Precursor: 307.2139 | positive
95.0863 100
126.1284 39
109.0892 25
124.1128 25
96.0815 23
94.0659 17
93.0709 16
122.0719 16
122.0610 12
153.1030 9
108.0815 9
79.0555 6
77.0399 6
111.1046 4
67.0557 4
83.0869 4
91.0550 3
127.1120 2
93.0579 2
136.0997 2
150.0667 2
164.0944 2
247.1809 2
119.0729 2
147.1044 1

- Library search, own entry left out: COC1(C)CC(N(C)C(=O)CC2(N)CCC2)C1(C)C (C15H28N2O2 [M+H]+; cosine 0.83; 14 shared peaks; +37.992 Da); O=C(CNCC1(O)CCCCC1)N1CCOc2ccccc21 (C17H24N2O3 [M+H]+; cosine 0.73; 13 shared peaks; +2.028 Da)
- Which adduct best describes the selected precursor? [M+H]+
- Which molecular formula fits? C16H26N4O2
- Can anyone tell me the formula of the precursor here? C16H27N4O2+
- Candidate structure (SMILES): COC1(C)CC(N(C)C(=O)C2CCc3[nH]nnc3C2)C1(C)C
- MS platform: Bruker timsTOF Pro 2
- Collision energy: 40 eV
- Collision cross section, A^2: 179.9
